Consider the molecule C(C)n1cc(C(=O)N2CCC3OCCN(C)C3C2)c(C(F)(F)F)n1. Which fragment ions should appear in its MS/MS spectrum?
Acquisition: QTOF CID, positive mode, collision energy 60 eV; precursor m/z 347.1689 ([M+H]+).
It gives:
87.0045|6
115.9947|2
143.0060|10
163.0122|100 (C5H2F3N2O+)
191.0439|15 (C7H6F3N2O+)
